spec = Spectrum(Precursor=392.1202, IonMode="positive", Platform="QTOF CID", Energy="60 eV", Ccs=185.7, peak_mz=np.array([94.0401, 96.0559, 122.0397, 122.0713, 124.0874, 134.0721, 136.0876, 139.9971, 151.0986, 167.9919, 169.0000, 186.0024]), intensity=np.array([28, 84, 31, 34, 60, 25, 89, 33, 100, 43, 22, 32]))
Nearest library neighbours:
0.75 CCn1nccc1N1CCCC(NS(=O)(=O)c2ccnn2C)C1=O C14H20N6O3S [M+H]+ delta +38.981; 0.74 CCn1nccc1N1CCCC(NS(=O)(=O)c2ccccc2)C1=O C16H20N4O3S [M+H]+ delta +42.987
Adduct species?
[M+H]+
Assigned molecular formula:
C17H18FN5O3S
Give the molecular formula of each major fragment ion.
167.9919 C7H3FNOS+; 139.9971 C6H3FNS+; 124.0874 C6H10N3+; 122.0713 C6H8N3+; 96.0559 C4H6N3+
Best-matching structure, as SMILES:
CCn1nccc1N1CCCC(NS(=O)(=O)c2cccc(F)c2C#N)C1=O
